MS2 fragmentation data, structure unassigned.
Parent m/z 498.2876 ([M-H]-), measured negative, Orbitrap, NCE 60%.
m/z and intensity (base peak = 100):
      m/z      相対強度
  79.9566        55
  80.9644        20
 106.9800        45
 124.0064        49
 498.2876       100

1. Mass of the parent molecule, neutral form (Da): 499.2968
2. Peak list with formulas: 124.0064 C2H6NO3S-; 106.9800 C2H3O3S-; 79.9566 O3S-
3. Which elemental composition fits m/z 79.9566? O3S-
4. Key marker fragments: 124.0064 = taurine, 79.9566 = SO3 radical anion
5. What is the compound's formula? C26H45NO6S
6. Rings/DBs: 5
7. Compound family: Steroids and steroid derivatives / Bile acids, alcohols and derivatives
8. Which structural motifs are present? amide; alcohol; sulfonic acid; steroid-type tetracycle
9. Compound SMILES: C(CNC(=O)CCC(C)C1CCC2C3C(O)CC4CC(O)CCC4(C)C3CCC12C)S(=O)(=O)O
10. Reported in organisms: Homo sapiens
